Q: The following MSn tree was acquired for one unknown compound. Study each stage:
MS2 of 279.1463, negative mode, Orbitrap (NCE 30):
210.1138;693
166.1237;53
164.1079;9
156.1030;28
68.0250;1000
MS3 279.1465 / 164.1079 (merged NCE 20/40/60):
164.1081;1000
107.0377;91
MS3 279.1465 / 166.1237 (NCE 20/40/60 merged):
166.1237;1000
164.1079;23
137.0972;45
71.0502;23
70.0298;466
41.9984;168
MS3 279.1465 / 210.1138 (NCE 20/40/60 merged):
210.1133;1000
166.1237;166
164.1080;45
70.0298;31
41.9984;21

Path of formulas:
C13H19N4O3-, minus C3H5N3O2 gives C10H14NO-
C13H19N4O3-, minus C3H3N3O2 gives C10H16NO-
C13H19N4O3-, minus C2H3N3 gives C11H16NO3-
Question: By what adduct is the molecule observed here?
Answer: [M-H]-
Question: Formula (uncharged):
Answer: C13H20N4O3
Question: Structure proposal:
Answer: O=C(O)CCC1CCCN(C(=O)CCn2cncn2)C1
